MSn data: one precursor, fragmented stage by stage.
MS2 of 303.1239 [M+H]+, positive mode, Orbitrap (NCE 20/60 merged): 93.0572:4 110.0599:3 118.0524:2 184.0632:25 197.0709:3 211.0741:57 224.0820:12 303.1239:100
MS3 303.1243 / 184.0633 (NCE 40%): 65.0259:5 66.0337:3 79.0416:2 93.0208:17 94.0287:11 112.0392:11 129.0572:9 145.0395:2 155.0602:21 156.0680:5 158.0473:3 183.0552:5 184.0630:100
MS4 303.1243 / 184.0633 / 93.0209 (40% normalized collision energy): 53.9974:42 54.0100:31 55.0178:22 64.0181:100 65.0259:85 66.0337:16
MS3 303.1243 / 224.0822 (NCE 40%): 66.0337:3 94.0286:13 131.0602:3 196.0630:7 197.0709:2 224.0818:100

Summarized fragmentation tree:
C18H15N4O+, minus C5H5N gives C13H10N3O+
{"formula": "C18H14N4O", "smiles": "c1cccnc1CNc1ccc(-c2nc3ncccc3o2)cc1"}
